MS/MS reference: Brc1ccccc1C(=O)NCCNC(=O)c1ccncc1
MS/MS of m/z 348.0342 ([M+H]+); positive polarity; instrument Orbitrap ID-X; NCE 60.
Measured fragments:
S (30-100%): [182.944]
M (5-30%): [123.055 94.041 121.075]
W (0-5%): [106.028 172.959 225.986 149.070 80.049 94.064]
